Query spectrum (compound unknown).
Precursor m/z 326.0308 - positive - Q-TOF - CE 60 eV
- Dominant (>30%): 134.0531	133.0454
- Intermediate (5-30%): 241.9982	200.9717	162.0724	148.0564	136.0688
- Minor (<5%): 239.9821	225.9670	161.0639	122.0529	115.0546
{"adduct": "[M+H]+", "neutral_mass": "325.0226", "precursor_ion": "C13H14BrFN3O+", "formula": "C13H13BrFN3O", "rdbe": "8", "smiles": "Cc1nnc(CN2CCc3c(Br)ccc(F)c3C2)o1"}
